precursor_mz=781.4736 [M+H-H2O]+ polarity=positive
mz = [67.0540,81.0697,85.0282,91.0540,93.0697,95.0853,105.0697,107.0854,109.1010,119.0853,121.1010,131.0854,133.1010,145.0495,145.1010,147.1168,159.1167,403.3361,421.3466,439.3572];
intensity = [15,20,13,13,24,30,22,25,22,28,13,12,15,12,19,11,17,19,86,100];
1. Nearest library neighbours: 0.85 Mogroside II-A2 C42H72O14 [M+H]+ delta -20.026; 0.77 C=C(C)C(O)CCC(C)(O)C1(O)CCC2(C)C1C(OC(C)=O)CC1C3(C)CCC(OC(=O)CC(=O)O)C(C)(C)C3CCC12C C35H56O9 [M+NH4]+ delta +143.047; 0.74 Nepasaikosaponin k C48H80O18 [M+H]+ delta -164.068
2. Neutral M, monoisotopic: 798.4766
3. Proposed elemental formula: C42H70O14
4. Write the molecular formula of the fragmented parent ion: C42H69O13+
5. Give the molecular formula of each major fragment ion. 439.3572 C30H47O2+, 421.3466 C30H45O+, 119.0853 C9H11+, 109.1010 C8H13+, 107.0854 C8H11+, 105.0697 C8H9+, 95.0853 C7H11+, 93.0697 C7H9+
6. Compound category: Lipids and lipid-like molecules > Steroids and steroid derivatives > Steroidal glycosides
7. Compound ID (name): (24Z)-26-(Hexopyranosyloxy)-1,21-dihydroxy-9,19-cyclolanost-24-en-3-yl hexopyranoside
8. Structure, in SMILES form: OC1C(CO)OC(OCC(C)=CCCC(CO)C2CCC3(C)C4CCC5C(C)(C)C(OC6OC(CO)C(O)C(O)C6O)CC(O)C56CC46CCC23C)C(O)C1O
9. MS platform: Orbitrap ID-X, MSn scans merged into one pseudo-MS2
10. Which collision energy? stepped or merged NCE 15/20/40/60
